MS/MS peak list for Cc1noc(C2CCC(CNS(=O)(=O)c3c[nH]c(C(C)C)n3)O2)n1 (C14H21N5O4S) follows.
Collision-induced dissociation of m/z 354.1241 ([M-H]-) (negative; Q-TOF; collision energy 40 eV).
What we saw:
```text
77.966 6 [NO2S-]
108.070 35 [C6H8N2-]
109.077 100 [C6H9N2-]
124.064 37
162.103 15
172.030 29
173.038 4 [C6H9N2O2S-]
188.051 18
214.066 18 [C8H12N3O2S-]
228.083 3 [C9H14N3O2S-]
270.092 10 [C11H16N3O3S-]
354.124 6 [C14H20N5O4S-]
```
CCS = 178.8
